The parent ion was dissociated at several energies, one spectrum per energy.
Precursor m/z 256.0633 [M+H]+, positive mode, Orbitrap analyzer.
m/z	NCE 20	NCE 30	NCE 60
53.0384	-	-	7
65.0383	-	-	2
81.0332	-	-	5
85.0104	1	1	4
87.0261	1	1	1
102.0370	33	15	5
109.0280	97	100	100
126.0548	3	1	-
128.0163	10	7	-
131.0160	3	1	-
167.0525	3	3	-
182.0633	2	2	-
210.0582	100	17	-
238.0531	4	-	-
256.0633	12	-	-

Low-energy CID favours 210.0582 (C10H12NO2S+), whereas high-energy CID favours 109.0280 (C6H5O2+).
Fragments: 210.0582 C10H12NO2S+; 109.0280 C6H5O2+; 102.0370 C4H8NS+
Formula: C11H13NO4S
Smiles: Cc1ccoc1C(=O)NC1(C(=O)O)CCSC1
